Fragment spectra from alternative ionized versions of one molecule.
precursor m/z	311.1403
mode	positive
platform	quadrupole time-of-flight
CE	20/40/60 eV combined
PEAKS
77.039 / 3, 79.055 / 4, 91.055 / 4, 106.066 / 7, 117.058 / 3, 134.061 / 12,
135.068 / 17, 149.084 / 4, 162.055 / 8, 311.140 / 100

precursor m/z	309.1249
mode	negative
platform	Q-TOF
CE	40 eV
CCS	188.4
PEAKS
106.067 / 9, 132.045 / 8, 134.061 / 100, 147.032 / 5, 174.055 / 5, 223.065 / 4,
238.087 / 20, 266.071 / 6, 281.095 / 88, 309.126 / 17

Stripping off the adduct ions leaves 310.1330 from 311.1403 as [M+H]+, 310.1322 from 309.1249 as [M-H]-.
{"formula": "C18H18N2O3", "fragments": "from the [M-H]- precursor, 281.095 C16H13N2O3-, 238.087 C15H12NO2-, 134.061 C8H8NO-, 132.045 C8H6NO-, 106.067 C7H8N-", "smiles": "c1(NC(=O)c2cc(C3CC3)[nH]c(=O)c2)ccc2c(c1)CCCO2"}
